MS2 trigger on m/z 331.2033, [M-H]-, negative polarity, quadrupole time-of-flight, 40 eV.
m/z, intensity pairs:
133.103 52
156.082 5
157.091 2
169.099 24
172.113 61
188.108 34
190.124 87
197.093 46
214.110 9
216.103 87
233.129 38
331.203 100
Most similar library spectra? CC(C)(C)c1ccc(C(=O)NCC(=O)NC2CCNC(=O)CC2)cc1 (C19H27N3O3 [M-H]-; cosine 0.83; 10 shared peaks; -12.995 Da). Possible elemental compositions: C19H28N2O3 (+1.8 ppm), C18H33ClO3 (-3.8 ppm), C16H32N2O3S (-8.4 ppm), C15H24N8O (+9.8 ppm), C16H29F5O (-9.9 ppm); 19 CHNOPSFCl formulas within 10 ppm. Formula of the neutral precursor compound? C19H28N2O3. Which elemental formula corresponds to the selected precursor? C19H27N2O3-. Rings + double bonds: 7. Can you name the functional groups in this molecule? amide; benzene ring. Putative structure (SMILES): CC1(NC(=O)CNC(=O)c2ccc(C(C)(C)C)cc2)CCOCC1.
